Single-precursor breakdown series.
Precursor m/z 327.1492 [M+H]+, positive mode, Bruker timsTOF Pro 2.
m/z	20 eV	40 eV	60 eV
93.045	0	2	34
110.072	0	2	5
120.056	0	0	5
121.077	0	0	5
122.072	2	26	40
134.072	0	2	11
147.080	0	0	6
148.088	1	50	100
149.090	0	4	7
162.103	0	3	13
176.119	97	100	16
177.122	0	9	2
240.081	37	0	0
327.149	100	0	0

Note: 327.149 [C14H23N4O3S+] is the top peak at low CE, replaced by 148.088 [C8H10N3+] once the energy is high.
1. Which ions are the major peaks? 240.081 C10H14N3O2S+; 176.119 C10H14N3+; 162.103 C9H12N3+; 148.088 C8H10N3+; 134.072 C7H8N3+; 122.072 C6H8N3+; 93.045 C5H5N2+
2. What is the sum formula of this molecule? C14H22N4O3S
3. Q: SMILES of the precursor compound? Cc1ccnc(N2CCCC(S(=O)(=O)N3CCOCC3)C2)n1
